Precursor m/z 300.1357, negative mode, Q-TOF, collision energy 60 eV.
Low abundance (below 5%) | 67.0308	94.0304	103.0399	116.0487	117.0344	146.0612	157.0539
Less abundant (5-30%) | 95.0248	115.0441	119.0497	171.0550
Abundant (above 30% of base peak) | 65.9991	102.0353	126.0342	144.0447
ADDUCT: [M-H]-
NEUTRAL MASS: 301.1426
CANDIDATE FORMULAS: C16H19N3O3 (+1.1 ppm), C9H19N9OS (-1.2 ppm), C8H23N5O5S (+3.3 ppm), C12H23F3NO2P (+3.7 ppm), C15H24ClNO3 (-5.0 ppm); 30 CHNOPSFCl formulas within 10 ppm
FORMULA: C16H19N3O3
GROUPS: amide, alcohol, secondary amine, benzene ring, piperidine
SMILES: O=C(NCc1ncc(-c2ccccc2)o1)C1(O)CCCNC1
NAME: 3-hydroxy-N-[(5-phenyl-1,3-oxazol-2-yl)methyl]piperidine-3-carboxamide
